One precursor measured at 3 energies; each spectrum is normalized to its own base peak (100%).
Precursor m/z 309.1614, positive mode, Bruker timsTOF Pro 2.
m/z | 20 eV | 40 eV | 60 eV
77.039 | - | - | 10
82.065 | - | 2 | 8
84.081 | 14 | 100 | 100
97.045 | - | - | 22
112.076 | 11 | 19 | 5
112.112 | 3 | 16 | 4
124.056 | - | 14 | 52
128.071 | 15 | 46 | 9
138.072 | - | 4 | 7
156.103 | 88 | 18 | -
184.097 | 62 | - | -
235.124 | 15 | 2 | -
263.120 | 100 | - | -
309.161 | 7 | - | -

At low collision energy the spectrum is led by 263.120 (C14H16FN2O2+); at high energy, 84.081 (C5H10N+) takes over.
1. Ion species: [M+H]+
2. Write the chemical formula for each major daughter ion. 263.120 C14H16FN2O2+, 235.124 C13H16FN2O+, 184.097 C9H14NO3+, 156.103 C8H14NO2+, 128.071 C6H10NO2+, 124.056 C7H7FN+, 112.112 C7H14N+, 112.076 C6H10NO+
3. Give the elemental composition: C16H21FN2O3
4. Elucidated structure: CCOC(=O)N1CCCC(C(=O)Nc2ccc(C)cc2F)C1
